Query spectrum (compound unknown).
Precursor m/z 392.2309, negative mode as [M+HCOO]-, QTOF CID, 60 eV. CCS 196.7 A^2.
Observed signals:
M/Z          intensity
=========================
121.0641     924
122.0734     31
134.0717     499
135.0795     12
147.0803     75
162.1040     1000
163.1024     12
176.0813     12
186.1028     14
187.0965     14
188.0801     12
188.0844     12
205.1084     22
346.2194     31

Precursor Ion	C19H30N5O4-
Fragments	162.1040 C9H12N3-; 134.0717 C7H8N3-; 122.0734 C6H8N3-; 121.0641 C8H9O-
Formula	C18H29N5O2
Rdbe	7
Smiles	CC(C)(CN1CCOCC1)NC(=O)C1CCc2nnc(C3CC3)n2C1
